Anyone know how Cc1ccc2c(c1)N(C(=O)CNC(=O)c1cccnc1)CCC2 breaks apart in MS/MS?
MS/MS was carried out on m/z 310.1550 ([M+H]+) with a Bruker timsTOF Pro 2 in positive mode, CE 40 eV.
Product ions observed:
148.113 (93), 135.056 (999), 120.082 (170), 117.046 (50), 108.045 (51), 107.061 (76), 106.030 (195), 80.051 (27), 79.043 (28), 78.035 (33)
Collision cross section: 188.3
